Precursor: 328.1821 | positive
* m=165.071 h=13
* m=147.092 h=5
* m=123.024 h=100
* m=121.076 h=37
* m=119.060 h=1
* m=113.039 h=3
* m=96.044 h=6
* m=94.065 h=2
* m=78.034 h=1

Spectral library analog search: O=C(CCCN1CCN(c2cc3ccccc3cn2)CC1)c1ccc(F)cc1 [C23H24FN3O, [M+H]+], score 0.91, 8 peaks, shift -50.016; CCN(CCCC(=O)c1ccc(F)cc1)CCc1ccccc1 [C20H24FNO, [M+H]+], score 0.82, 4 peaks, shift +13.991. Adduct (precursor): [M+H]+. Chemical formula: C19H22FN3O. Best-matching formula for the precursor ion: C19H23FN3O+. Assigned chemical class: Carbonyl compounds. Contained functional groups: ketone; tertiary amine; benzene ring; pyridine; piperazine; aryl fluoride. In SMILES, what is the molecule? O=C(CCCN1CCN(c2ccccn2)CC1)c1ccc(F)cc1. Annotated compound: Azaperone. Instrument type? Orbitrap ID-X. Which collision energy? NCE 60.
